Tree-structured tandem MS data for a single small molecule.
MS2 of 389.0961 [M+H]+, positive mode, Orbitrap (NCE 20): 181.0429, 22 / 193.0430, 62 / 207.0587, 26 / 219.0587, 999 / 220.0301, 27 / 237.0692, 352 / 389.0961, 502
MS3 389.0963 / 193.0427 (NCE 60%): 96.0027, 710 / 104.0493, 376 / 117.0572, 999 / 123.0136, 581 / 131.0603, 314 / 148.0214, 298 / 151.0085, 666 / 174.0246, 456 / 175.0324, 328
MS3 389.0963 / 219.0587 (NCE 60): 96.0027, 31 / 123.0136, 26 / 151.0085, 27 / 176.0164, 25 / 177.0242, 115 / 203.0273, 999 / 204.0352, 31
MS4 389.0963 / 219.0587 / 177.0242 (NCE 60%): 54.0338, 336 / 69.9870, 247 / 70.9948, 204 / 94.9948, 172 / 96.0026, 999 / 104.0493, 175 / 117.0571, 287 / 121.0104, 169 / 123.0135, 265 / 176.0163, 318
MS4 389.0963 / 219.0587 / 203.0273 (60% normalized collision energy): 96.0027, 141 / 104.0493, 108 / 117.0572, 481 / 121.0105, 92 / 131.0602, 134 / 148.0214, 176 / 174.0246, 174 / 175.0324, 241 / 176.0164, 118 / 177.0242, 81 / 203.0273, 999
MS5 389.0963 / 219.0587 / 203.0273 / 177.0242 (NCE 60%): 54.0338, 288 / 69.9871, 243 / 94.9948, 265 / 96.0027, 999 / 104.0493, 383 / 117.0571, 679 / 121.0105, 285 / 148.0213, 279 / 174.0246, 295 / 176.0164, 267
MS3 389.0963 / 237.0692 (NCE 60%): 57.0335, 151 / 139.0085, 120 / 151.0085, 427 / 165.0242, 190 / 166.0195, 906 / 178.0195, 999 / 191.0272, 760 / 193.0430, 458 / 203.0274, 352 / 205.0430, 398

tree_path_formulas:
C19H18FN2O4S+, minus C10H9FO3 gives C9H9N2OS+
C19H18FN2O4S+, minus C8H7FO3 gives C11H11N2OS+, minus C2H4N gives C9H7NOS+
C19H18FN2O4S+, minus C8H7FO3 gives C11H11N2OS+, minus CH4 gives C10H7N2OS+, minus CN gives C9H7NOS+
C19H18FN2O4S+, minus C8H5FO2 gives C11H13N2O2S+
Which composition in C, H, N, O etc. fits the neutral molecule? C19H17FN2O4S. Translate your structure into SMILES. COc1cccc2sc(N3CC(OC(=O)COc4ccc(F)cc4)C3)nc12.
